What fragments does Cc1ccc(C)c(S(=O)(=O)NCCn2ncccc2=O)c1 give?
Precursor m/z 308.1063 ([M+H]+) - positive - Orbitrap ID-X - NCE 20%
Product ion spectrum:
minor (<5%): 137.058 [C6H7N3O+] 202.028 [C6H8N3O3S+]
moderate (5-30%): 122.071 [C6H8N3+] 308.106 [C14H18N3O3S+] 153.037 [C8H9OS+]
major (>30%): 123.055 [C6H7N2O+]
